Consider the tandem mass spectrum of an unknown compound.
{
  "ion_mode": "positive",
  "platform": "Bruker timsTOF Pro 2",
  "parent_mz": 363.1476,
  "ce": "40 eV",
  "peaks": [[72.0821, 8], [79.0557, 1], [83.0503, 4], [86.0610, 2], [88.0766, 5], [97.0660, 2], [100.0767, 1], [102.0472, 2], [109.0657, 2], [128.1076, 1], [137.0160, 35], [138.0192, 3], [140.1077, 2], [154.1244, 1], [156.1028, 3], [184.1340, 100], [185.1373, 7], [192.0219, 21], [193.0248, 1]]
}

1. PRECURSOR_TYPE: [M+H]+
2. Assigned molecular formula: C19H23ClN2O3
3. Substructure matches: tertiary amine, benzene ring, aryl chloride
4. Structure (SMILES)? Clc1cccc(-c2cnc(CN3CCOCC4(CCOCC4)C3)o2)c1
